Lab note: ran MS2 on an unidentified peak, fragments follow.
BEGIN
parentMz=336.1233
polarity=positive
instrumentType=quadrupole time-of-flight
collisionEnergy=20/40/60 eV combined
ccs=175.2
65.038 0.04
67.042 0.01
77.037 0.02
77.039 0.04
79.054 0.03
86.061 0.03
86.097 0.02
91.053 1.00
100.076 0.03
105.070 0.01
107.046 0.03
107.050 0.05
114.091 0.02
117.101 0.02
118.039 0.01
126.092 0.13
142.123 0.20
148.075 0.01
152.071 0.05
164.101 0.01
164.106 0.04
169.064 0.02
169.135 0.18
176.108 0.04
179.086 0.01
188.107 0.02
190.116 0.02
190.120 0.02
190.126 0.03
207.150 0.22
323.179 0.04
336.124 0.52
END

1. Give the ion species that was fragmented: [M+Na]+
2. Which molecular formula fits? C15H23NO4S
3. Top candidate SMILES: COc1cccc(S(=O)(=O)CCN2CC(C)OCC2C)c1
